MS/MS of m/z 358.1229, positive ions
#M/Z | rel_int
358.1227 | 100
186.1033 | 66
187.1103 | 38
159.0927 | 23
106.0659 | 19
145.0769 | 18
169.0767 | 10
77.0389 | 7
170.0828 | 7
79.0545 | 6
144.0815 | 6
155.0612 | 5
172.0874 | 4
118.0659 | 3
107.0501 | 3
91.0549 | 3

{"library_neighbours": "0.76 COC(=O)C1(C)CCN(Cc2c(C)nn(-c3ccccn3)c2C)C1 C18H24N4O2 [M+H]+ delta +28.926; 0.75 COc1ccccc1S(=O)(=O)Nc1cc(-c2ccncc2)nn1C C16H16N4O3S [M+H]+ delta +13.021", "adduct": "[M+H]+", "candidate_formulas": "C9H21FN7O3PS (+2.2 ppm), C18H19N3O3S (+2.6 ppm), C12H21ClF5NO3 (+7.3 ppm), C11H24N3O6PS (+9.2 ppm); 86 CHNOPSFCl formulas within 10 ppm", "formula": "C18H19N3O3S", "groups": "methoxy; sulfonamide; benzene ring; pyrazole", "smiles": "c1cc(OC)ccc1S(=O)(=O)Nc1cc(C)nn1-c1ccc(C)cc1", "name": "4-methoxy-N-[3-methyl-1-(4-methylphenyl)-1H-pyrazol-5-yl]benzene-1-sulfonamide", "instrument": "Bruker timsTOF Pro 2", "collision_energy": "stepped 20/40/60 eV", "ccs": "186.8"}
